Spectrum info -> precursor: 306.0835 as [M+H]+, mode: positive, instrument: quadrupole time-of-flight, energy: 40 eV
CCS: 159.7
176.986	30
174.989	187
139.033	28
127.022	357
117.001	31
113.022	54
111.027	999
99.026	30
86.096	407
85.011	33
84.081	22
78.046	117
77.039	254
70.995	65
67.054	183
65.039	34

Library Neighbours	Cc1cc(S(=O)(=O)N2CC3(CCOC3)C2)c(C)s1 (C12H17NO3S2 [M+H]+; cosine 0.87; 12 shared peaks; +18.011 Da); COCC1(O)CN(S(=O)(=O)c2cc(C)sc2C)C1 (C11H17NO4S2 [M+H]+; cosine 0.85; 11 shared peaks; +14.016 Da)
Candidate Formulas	C10H19ClF2NO3P (+1.0 ppm), C12H19NO4S2 (+2.2 ppm), C13H7N9O (-3.7 ppm); 53 CHNOPSFCl formulas within 10 ppm
Formula	C12H19NO4S2
Fragments	174.989 C6H7O2S2+; 111.027 C6H7S+; 86.096 C5H12N+
Smiles	Cc1cc(S(=O)(=O)N(CC(=O)O)CC(C)C)c(C)s1
